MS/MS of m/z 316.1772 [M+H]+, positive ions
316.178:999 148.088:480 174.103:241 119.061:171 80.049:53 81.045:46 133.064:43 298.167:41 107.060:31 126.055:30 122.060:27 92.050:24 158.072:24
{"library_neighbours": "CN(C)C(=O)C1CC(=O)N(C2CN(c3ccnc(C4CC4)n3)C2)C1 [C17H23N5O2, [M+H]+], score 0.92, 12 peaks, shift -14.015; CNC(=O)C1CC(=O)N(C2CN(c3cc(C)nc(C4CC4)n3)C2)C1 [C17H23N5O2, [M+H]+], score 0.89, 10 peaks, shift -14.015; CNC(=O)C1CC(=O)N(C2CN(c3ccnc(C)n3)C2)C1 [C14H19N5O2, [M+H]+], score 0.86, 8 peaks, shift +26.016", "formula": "C16H21N5O2", "precursor_ion": "C16H22N5O2+", "fragments": "174.103 C10H12N3+; 148.088 C8H10N3+; 119.061 C7H7N2+", "rdbe": "9", "groups": "amide, lactam, pyrimidine", "smiles": "N1(c2ccnc(C3CC3)n2)CC(N2CC(C(=O)NC)CC2=O)C1", "instrument": "Bruker timsTOF Pro 2", "collision_energy": "stepped 20/40/60 eV", "ccs": "178.7"}
